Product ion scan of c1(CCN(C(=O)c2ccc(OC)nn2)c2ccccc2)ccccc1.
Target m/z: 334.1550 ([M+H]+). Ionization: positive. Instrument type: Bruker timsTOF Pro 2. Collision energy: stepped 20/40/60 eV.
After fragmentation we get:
    77.0390 8 C6H5+
    79.0548 9 C6H7+
    81.0451 6 C4H5N2+
    82.0305 4
    83.0250 2
    103.0548 9 C8H7+
    105.0704 74 C8H9+
    109.0402 21 C5H5N2O+
    137.0354 25 C6H5N2O2+
    212.0830 3 C12H10N3O+
    224.1084 5 C15H14NO+
    230.0933 11 C12H12N3O2+
    316.1459 8 C20H18N3O+
    334.1557 100 C20H20N3O2+
CCS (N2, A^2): 177.3
